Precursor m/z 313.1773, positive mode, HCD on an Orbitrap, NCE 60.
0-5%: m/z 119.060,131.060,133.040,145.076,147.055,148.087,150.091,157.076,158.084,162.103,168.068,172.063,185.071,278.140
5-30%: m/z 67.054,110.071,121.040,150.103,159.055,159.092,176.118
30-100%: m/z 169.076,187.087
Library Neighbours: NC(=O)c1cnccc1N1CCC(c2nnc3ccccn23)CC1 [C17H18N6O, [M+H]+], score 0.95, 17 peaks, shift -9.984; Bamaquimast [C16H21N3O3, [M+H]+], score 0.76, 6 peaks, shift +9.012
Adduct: [M+H]+
Neutral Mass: 312.1699
Candidate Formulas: C8H22ClFN10 (-0.4 ppm), C16H20N6O (+0.5 ppm), C14H29ClO5 (-1.1 ppm), C21H22F2 (+3.4 ppm); 16 CHNOPSFCl formulas within 5 ppm
Formula: C16H20N6O
Smiles: NC(=O)c1cnccc1N1CCC(c2nnc3n2CCC3)CC1
